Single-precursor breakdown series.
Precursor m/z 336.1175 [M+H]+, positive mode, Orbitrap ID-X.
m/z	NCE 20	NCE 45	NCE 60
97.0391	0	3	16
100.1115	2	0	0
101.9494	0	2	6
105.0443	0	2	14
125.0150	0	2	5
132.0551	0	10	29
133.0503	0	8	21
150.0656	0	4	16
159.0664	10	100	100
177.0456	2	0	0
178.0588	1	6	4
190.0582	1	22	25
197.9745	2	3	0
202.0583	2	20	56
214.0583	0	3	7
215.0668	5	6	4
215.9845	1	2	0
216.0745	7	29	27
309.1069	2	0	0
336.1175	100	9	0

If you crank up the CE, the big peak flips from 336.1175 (C14H13F3N7+) to 159.0664 (C8H7N4+).
fragments	216.0745 C9H9F3N3+; 202.0583 C8H7F3N3+; 190.0582 C7H7F3N3+; 159.0664 C8H7N4+; 133.0503 C6H5N4+; 132.0551 C7H6N3+; 105.0443 C6H5N2+
formula	C14H12F3N7
smiles	CN(c1nccc(C(F)(F)F)n1)C1CN(c2nccnc2C#N)C1
